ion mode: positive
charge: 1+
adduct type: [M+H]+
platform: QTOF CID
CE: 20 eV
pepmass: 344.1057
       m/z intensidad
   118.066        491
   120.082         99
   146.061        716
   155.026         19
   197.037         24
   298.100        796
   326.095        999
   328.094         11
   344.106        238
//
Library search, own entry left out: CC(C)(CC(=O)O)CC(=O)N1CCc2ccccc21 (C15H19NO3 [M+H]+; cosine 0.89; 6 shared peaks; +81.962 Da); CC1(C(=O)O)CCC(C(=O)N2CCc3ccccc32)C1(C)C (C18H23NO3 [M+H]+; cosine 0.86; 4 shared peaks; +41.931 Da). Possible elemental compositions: C13H21F3NO2PS (+0.4 ppm), C19H18ClNO3 (+2.6 ppm), C17H15ClFN5 (-4.6 ppm), C15H16F3N3OS (+5.3 ppm); 81 CHNOPSFCl formulas within 10 ppm. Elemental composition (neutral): C19H18ClNO3. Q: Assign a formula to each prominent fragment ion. 326.095 C19H17ClNO2+, 298.100 C18H17ClNO+, 146.061 C9H8NO+, 120.082 C8H10N+, 118.066 C8H8N+. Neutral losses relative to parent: H2O (water) to 326.095, CH2O2 (formic acid (or H2O + CO)) to 298.100. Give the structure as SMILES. C(=O)(CC(C)(C(=O)O)c1ccc(Cl)cc1)N1Cc2ccccc2C1. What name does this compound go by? 2-(4-chlorophenyl)-4-(2,3-dihydro-1H-isoindol-2-yl)-2-methyl-4-oxobutanoic acid.
